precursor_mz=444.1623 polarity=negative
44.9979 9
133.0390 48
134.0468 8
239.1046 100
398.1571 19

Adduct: [M+HCOO]-
Formula: C18H21N7O4
Precursor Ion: C19H22N7O6-
Fragments: 398.1571 C18H20N7O4-, 239.1046 C12H11N6-, 133.0390 C5H3N5-
Class: Nucleosides, nucleotides, and analogues / Purine nucleosides
Name: Ab-meca
Smiles: CNC(=O)C1OC(n2cnc3c(NCc4ccc(N)cc4)ncnc32)C(O)C1O
Instrument: Orbitrap ID-X
Collision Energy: merged NCE 15/20/60
